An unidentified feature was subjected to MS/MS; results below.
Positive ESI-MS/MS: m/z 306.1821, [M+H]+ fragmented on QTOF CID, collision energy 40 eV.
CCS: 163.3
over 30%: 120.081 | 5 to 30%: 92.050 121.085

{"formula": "C16H23N3O3", "smiles": "COCC(=O)N1CCN(C(=O)C(C)(C)c2ccccn2)CC1"}
